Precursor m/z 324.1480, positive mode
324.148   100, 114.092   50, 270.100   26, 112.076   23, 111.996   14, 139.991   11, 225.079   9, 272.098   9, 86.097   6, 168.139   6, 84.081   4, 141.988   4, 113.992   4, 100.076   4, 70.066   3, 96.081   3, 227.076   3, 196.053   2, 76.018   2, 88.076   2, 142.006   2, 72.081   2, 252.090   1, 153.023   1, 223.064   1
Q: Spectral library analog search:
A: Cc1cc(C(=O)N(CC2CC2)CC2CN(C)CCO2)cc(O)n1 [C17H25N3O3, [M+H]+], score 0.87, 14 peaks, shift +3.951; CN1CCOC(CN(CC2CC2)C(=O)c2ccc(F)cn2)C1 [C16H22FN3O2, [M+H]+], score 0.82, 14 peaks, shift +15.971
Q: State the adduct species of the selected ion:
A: [M+H]+
Q: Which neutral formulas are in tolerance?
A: C16H22ClN3O2 (+2.1 ppm), C9H19ClFN9O (+6.8 ppm), C13H26ClN3O2S (-8.4 ppm), C17H25NOS2 (+9.2 ppm); 36 CHNOPSFCl formulas within 10 ppm
Q: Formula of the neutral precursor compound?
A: C16H22ClN3O2
Q: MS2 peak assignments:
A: 270.100 C12H17ClN3O2+, 225.079 C11H14ClN2O+, 168.139 C10H18NO+, 139.991 C6H3ClNO+, 114.092 C6H12NO+, 112.076 C6H10NO+, 111.996 C5H3ClN+, 86.097 C5H12N+
Q: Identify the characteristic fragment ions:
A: 100.076 = methylene-morpholinium
Q: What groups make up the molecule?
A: amide, tertiary amine, pyridine, morpholine, aryl chloride
Q: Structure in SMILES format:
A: CN1CCOC(CN(CC2CC2)C(=O)c2cncc(Cl)c2)C1
Q: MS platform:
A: Bruker timsTOF Pro 2
Q: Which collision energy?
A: stepped 20/40/60 eV
Q: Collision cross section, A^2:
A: 184.9
